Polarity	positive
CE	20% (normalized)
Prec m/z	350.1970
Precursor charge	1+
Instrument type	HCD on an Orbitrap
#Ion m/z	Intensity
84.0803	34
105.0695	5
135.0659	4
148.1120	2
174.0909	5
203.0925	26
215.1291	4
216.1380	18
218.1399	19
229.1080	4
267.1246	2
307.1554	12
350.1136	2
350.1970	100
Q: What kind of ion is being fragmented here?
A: [M+H]+
Q: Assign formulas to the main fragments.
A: 307.1554 C18H19N4O+; 229.1080 C12H13N4O+; 218.1399 C11H16N5+; 216.1380 C14H18NO+; 174.0909 C11H12NO+; 135.0659 C6H7N4+; 105.0695 C8H9+; 84.0803 C5H10N+
Q: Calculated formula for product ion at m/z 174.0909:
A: C11H12NO+
Q: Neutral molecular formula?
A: C20H23N5O
Q: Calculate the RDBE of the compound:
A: 12
Q: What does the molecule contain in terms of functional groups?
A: amide; aniline nitrogen; benzene ring; pyridine; piperidine
Q: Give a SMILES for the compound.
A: c1ccn2ncnc2c1NC1CCN(C(=O)C(C)c2ccccc2)CC1
Q: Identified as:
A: 2-PHENYL-1-[4-({[1,2,4]TRIAZOLO[1,5-A]PYRIDIN-8-YL}AMINO)PIPERIDIN-1-YL]PROPAN-1-ONE
